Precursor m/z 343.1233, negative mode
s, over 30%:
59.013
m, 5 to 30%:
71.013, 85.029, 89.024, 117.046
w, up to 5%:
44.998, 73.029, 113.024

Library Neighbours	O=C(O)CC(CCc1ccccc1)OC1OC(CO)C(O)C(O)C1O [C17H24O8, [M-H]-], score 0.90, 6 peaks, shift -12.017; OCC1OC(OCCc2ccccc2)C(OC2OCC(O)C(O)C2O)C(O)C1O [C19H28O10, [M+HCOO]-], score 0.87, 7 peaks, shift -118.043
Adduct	[M-H]-
Candidate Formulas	C17H20N4O2S (-0.4 ppm), C11H19F3N4O5 (-0.5 ppm), C15H14F2N8 (-1.1 ppm); 33 CHNOPSFCl formulas within 5 ppm
Formula	C17H20N4O2S
Groups	amide, aniline nitrogen, benzene ring, thiazole
Smiles	NC(=O)c1nc(Nc2ccccc2)sc1NC(=O)C1CCCCC1
Instrument	Orbitrap ID-X
Collision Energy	60% (normalized)
